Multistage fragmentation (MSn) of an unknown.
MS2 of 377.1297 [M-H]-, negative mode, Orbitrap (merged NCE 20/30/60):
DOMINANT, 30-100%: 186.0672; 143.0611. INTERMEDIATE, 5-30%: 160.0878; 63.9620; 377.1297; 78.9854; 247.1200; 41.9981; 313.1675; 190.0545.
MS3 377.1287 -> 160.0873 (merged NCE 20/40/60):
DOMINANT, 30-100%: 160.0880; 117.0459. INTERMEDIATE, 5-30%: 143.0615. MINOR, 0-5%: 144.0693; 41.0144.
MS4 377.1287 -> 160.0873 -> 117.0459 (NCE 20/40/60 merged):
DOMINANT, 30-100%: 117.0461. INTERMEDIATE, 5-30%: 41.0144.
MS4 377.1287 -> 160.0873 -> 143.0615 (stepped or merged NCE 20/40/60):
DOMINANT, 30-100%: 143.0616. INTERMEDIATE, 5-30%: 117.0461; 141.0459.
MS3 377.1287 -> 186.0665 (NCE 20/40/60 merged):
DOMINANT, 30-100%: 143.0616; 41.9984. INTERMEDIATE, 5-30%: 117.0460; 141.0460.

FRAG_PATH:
C17H21N4O4S- -(C8H11NO4S)-> C9H10N3- -(C2H5N)-> C7H5N2-
C17H21N4O4S- -(C8H11NO4S)-> C9H10N3- -(H3N)-> C9H7N2-
C17H21N4O4S- -(C7H13NO3S)-> C10H8N3O-
Question: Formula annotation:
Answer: C17H22N4O4S
Question: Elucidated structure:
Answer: C1CN(C(=O)NC(C)c2nc3ccccc3[nH]2)CC2(CCS(=O)(=O)C2)O1
